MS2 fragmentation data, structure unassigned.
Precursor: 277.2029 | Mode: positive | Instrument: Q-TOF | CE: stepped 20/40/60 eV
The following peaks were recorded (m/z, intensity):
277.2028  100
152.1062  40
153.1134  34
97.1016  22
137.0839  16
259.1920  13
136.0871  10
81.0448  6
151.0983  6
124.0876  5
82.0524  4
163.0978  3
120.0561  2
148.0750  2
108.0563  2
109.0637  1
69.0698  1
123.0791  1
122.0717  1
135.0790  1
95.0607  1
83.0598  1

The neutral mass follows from [M+H]+ as 277.2029 - 1.0073 = 276.1956 Da.
Note: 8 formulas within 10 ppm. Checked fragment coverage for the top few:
C15H24N4O +2.2 ppm, 100%
C13H29N2O2P -3.8 ppm, 70%
C14H29ClN2O -4.4 ppm, 44%
C8H21FN10 +7.8 ppm, 69%
Formula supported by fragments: C15H24N4O, +2.2 ppm, RDBE 6.
Main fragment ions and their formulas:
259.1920 C15H23N4+, loss of water (H2O)
153.1134 C7H13N4+, loss of C8H12O
152.1062 C9H14NO+, loss of C6H11N3
151.0983 C7H11N4+, loss of C8H14O
137.0839 C6H9N4+, loss of C9H16O
136.0871 C7H10N3+, loss of C8H15NO
124.0876 C6H10N3+, loss of C9H15NO
97.1016 C7H13+, loss of C8H12N4O
81.0448 C4H5N2+, loss of C11H20N2O
Formula C15H24N4O - structure CC1CCC(C(=O)NCc2ccnc(N(C)C)n2)CC1.
